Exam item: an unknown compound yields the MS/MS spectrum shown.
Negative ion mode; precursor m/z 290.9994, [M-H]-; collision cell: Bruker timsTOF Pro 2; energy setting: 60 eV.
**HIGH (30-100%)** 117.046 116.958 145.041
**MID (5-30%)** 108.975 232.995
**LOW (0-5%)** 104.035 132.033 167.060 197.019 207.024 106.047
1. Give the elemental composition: C13H9ClN2O2S
2. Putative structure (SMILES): O=C1CN(C(=O)c2sccc2Cl)c2ccccc2N1
